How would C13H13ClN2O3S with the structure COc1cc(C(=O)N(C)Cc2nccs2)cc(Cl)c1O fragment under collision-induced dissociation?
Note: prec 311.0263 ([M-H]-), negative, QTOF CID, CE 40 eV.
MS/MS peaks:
    182.9721 -> 100
    296.0031 -> 86
    140.9743 -> 35
    197.9969 -> 34
    296.0128 -> 21
    198.0387 -> 13
